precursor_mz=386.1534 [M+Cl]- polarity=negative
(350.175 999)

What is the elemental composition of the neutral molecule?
C22H25NO3
Peak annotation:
350.175 C22H24NO3-
What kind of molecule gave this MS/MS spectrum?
Benzenoids > Tetralins
Which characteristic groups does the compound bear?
carboxylic acid, amide, benzene ring
Propose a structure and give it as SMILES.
CC1(C)CCC(C)(C)c2cc(NC(=O)c3ccc(C(=O)O)cc3)ccc21
What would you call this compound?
Tamibarotene
Which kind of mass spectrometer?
Orbitrap ID-X
Which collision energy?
15% (normalized)
